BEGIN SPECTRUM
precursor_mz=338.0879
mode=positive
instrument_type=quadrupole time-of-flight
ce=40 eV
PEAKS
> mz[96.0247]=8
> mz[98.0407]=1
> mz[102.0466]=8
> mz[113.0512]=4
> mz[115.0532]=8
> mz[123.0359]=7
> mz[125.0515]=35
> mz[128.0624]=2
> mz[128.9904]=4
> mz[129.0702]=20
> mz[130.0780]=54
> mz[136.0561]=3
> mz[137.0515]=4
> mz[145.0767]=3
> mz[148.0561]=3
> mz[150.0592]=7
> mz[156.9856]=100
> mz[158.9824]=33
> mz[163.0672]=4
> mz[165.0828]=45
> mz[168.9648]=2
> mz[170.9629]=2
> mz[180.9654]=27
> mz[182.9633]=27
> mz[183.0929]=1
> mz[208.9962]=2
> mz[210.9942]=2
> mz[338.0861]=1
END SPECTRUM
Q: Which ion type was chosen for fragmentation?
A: [M+H]+
Q: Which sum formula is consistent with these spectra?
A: C16H14ClF2N3O
Q: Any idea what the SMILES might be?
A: N(C(=O)c1c(F)cccc1Cl)C1CCN(c2ncccc2F)C1
